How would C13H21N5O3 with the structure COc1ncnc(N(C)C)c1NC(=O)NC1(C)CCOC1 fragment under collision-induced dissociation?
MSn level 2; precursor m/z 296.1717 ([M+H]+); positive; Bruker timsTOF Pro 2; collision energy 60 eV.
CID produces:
(180.064 9); (154.086 49); (153.078 16) C6H9N4O+; (151.062 39) C6H7N4O+; (151.038 16); (139.062 100) C5H7N4O+; (137.054 8); (125.059 69); (112.051 9); (111.067 10); (110.072 7) C5H8N3+; (98.071 7) C4H8N3+; (97.064 22) C6H9O+; (96.056 26) C4H6N3+; (95.048 9) C6H7O+; (94.040 20) C4H4N3+
